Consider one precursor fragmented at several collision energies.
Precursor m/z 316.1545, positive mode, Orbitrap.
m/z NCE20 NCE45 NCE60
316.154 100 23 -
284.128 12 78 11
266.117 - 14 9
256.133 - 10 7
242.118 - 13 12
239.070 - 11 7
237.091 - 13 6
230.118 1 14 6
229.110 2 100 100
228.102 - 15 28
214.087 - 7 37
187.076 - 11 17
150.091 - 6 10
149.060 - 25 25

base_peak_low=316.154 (C18H22NO4+); base_peak_high=229.110 (C14H15NO2+)
adduct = [M+H]+
fragments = 284.128 C17H18NO3+, 266.117 C17H16NO2+, 256.133 C16H18NO2+, 242.118 C15H16NO2+, 239.070 C15H11O3+, 237.091 C16H13O2+, 230.118 C14H16NO2+, 229.110 C14H15NO2+
formula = C18H21NO4
name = Cephalotaxine
smiles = COC1=CC23CCCN2CCc2cc4c(cc2C3C1O)OCO4
